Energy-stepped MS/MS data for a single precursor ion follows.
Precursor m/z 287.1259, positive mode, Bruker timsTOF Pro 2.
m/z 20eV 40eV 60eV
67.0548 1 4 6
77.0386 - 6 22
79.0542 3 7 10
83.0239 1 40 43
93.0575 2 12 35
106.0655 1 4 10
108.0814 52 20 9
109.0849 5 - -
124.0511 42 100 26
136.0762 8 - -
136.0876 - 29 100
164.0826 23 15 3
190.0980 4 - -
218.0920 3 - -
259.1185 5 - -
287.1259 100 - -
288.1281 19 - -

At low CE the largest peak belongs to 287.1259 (C13H15N6O2+); by high CE, 136.0876 (C7H10N3+) is largest.
ADDUCT: [M+H]+
FRAGMENTS: 164.0826 C8H10N3O+; 136.0876 C7H10N3+; 124.0511 C5H6N3O+; 83.0239 C3H3N2O+
FORMULA: C13H14N6O2
SMILES: Cc1nc(-c2noc(C3CCc4nnn(C)c4C3)n2)co1
